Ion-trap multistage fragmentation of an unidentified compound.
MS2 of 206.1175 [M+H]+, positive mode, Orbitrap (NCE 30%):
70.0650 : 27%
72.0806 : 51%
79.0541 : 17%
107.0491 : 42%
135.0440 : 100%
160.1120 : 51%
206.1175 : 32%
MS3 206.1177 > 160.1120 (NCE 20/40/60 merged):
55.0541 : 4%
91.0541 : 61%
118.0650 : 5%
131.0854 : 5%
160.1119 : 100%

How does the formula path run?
C12H16NO2+ -(CH2O2)-> C11H14N+
Based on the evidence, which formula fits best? C12H15NO2
In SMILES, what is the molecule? c1cccc(C(C(=O)O)N2CCCC2)c1
